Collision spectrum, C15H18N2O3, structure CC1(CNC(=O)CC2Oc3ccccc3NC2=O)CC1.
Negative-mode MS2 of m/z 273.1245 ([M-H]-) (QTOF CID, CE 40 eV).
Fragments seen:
{"x": [107.0371, 108.0447, 118.0293, 134.0245, 144.0453], "intensity": [168, 1000, 236, 213, 49], "assignment": ["C6H5NO-", "C6H6NO-", "C7H4NO-", "C7H4NO2-", "C9H6NO-"]}
Collision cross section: 166.1
